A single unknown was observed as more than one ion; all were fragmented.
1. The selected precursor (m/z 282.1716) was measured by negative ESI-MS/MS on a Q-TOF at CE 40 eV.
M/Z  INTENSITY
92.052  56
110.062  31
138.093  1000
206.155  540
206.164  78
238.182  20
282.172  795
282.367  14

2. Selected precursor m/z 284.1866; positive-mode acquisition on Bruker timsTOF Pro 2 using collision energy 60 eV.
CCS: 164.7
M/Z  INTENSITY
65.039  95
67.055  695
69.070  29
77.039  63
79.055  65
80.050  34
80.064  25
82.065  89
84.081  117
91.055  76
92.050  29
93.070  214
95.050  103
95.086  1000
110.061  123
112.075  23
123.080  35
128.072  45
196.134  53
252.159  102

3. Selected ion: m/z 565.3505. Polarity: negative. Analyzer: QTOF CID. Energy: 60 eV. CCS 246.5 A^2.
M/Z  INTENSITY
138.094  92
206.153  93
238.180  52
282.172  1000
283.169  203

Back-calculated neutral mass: 283.1789 from 282.1716 as [M-H]-; 283.1793 from 284.1866 as [M+H]+; 283.1789 from 565.3505 as [2M-H]-.
- Which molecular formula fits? C15H25NO4
- Assign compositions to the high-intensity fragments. from the [M-H]- precursor, 206.155 C13H20NO-, 138.093 C8H12NO-, 110.062 C6H8NO-, 92.052 C6H6N-
- SMILES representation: COCCC1(C(=O)N2CCC(C(=O)O)CC2)CCCC1
